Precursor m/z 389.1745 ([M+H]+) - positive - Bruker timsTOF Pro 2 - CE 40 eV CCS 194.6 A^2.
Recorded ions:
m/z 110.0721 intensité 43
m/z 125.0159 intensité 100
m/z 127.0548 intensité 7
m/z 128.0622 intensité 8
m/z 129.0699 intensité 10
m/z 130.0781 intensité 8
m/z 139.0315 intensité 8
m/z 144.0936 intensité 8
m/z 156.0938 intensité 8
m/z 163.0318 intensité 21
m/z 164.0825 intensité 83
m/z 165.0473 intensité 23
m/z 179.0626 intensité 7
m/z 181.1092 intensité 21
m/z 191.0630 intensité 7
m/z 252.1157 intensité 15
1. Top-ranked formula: C20H25ClN4O2
2. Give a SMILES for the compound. Cn1cc(N2CCC(NCC3(c4ccccc4Cl)CCOCC3)C2=O)cn1
